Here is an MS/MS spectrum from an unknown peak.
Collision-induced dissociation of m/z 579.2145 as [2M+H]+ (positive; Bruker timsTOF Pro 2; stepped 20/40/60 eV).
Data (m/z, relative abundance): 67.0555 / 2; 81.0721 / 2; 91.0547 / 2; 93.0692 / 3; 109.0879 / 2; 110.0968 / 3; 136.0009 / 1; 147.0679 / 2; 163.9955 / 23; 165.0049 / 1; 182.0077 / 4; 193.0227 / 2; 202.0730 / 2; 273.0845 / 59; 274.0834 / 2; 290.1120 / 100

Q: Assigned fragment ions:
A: 273.0845 C12H12F3N2O2+, 163.9955 C5HF3NO2+, 93.0692 C7H9+
Q: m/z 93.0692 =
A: C7H9+
Q: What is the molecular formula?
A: C12H14F3N3O2
Q: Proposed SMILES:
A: NC1CN(C(=O)c2coc(C(F)(F)F)n2)CC12CCC2
Q: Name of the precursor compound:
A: 6-[2-(trifluoromethyl)-1,3-oxazole-4-carbonyl]-6-azaspiro[3.4]octan-8-amine
